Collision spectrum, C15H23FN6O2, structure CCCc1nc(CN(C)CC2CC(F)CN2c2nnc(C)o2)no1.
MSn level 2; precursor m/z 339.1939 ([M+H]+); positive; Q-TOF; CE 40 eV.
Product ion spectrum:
n  m/z (Th)  I
1  227.131  71
2  207.125  13
3  196.089  100
4  184.089  72
5  169.092  17
6  168.094  14
7  164.082  20
8  156.094  10
9  151.088  23
10  144.070  19
11  143.099  12
12  141.047  15
13  114.073  56
14  113.072  71
15  108.082  36
16  83.025  72
Ion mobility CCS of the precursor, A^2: 179.9
